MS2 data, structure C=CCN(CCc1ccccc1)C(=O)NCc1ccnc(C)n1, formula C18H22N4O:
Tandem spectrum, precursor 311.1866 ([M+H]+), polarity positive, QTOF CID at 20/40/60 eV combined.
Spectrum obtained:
big peaks (above 30% of base peak) | 150.0672; 122.0721; 105.0707
mid-size peaks (5-30%) | 162.1285; 95.0611; 107.0612; 103.0549; 188.1077; 77.0388; 79.0545
small peaks (below 5%) | 311.1864; 130.0673
Collision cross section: 175.8
